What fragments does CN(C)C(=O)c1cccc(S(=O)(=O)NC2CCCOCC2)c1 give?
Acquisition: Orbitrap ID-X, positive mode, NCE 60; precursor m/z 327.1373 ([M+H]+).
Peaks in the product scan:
81.0695, 100
79.0539, 59
148.0753, 38
55.0540, 21
120.0804, 15
57.0332, 13
184.0060, 11
43.0177, 11
